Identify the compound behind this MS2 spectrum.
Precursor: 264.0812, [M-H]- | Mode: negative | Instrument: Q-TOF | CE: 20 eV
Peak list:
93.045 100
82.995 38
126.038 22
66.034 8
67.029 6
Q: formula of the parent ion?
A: C12H14N3O2S-
Q: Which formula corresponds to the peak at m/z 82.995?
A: C4H3S-
Q: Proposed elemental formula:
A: C12H15N3O2S
Q: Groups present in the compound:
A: carboxylic acid, tertiary amine, thiophene, pyrazole
Q: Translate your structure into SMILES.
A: CN(CCn1cccn1)Cc1ccsc1C(=O)O
